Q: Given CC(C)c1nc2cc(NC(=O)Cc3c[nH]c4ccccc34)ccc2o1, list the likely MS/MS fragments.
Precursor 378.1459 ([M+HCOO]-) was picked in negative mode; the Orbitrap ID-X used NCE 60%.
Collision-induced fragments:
44.9977 ... 16,
104.0375 ... 6,
128.0500 ... 24,
130.0656 ... 61,
132.0324 ... 35,
146.0606 ... 3,
157.0525 ... 2,
160.0635 ... 6,
175.0870 ... 100
